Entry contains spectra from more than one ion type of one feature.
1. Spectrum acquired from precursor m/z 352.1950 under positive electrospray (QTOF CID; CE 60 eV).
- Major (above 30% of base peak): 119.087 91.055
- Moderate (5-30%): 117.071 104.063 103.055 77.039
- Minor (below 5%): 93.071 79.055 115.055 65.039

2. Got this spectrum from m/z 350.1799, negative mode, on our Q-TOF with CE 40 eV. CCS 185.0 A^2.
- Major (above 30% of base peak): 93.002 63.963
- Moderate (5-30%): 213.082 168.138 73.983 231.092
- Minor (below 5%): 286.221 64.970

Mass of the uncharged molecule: 351.1877 from 352.1950 as [M+H]+, 351.1872 from 350.1799 as [M-H]-.
{"formula": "C19H29NO3S", "fragments": "from the [M-H]- precursor, 213.082 C10H15NO2S-, 168.138 C10H18NO-, 93.002 C2H5O2S-, 73.983 C2H2OS-, 63.963 O2S-", "smiles": "Cc1ccc(C)c(CS(=O)(=O)C(C)C(=O)NC2CCC(C)CC2)c1"}
